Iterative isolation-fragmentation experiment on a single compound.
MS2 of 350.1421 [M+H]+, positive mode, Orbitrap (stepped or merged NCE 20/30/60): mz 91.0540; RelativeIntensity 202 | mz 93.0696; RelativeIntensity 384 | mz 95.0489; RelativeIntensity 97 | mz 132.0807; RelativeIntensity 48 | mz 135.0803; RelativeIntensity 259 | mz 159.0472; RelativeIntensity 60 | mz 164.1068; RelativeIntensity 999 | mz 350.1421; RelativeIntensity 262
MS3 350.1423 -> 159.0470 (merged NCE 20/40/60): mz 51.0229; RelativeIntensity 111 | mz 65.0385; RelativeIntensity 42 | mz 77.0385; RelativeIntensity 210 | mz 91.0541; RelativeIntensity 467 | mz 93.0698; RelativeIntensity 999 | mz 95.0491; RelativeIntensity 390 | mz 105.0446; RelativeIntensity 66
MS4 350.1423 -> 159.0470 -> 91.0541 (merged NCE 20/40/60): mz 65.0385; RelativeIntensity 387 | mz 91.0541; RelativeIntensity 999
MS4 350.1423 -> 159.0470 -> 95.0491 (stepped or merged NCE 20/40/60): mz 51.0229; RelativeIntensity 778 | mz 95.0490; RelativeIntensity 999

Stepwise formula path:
C18H24NO4S+ -(C11H13NO2)-> C7H11O2S+ -(H4O2S)-> C7H7+
C18H24NO4S+ -(C11H13NO2)-> C7H11O2S+ -(CH4OS)-> C6H7O+
Write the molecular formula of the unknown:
C18H23NO4S
SMILES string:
COc1cccc2c1CCN(C(=O)C1CC13CCS(=O)(=O)CC3)C2
